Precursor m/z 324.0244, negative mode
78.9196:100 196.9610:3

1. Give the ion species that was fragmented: [M-H]-
2. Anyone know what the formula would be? C14H16BrNO3
3. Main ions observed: 78.9196 Br-
4. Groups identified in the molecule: amide; alcohol; benzene ring; aryl bromide
5. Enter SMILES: C1(C(=O)NC2CCCC2O)COc2ccc(Br)cc21
6. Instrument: Bruker timsTOF Pro 2
7. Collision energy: 60 eV
8. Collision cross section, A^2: 167.2
